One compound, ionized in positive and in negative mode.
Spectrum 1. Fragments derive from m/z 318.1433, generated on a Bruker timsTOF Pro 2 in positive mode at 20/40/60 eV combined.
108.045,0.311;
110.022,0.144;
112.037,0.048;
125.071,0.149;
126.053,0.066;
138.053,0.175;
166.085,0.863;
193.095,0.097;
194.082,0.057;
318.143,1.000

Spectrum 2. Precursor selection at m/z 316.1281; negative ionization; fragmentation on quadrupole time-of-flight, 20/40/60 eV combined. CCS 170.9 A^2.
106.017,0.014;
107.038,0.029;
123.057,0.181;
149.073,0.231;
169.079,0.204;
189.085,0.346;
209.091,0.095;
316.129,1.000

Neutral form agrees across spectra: 317.1360 from 318.1433 as [M+H]+; 317.1354 from 316.1281 as [M-H]-.
{"formula": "C14H18F3N3O2", "fragments": "from the [M+H]+ precursor, 166.085 C7H11F3N+, 138.053 C5H7F3N+, 125.071 C6H9N2O+, 110.022 C3H3F3N+, 108.045 C6H6NO+", "smiles": "O=C(NCc1ncccc1O)C1CCCN(CC(F)(F)F)C1", "name": "N-[(3-hydroxypyridin-2-yl)methyl]-1-(2,2,2-trifluoroethyl)piperidine-3-carboxamide"}
